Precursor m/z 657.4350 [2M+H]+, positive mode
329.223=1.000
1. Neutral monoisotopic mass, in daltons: 328.2151
2. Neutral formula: C20H28N2O2
3. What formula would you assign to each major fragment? 329.223 C20H29N2O2+
4. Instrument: Bruker timsTOF Pro 2
5. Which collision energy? 20 eV
6. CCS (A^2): 266.6
